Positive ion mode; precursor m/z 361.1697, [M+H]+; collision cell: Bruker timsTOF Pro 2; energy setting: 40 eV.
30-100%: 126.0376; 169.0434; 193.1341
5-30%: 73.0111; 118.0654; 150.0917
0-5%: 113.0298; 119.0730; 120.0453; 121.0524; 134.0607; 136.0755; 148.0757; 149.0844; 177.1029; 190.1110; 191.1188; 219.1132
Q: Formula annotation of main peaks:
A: 193.1341 C11H17N2O+; 169.0434 C7H9N2OS+; 150.0917 C9H12NO+; 126.0376 C6H8NS+; 118.0654 C8H8N+
Q: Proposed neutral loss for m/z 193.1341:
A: C7H8N2OS
Q: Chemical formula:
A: C18H24N4O2S
Q: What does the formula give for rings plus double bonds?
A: 9
Q: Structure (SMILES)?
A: COc1ccccc1N1CCN(C(=O)NCCc2ncc(C)s2)CC1
